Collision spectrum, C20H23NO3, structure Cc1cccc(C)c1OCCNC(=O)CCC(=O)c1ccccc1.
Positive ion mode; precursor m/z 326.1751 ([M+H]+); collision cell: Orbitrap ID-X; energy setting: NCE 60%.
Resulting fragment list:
moz = 105.0331, ab = 1000
moz = 133.0645, ab = 435
moz = 161.0595, ab = 229
moz = 115.0539, ab = 206
moz = 117.0695, ab = 126
moz = 105.0695, ab = 82
moz = 95.0488, ab = 43
moz = 82.0283, ab = 37
moz = 160.0755, ab = 36
moz = 132.0805, ab = 32
moz = 44.0493, ab = 30
moz = 103.0539, ab = 29
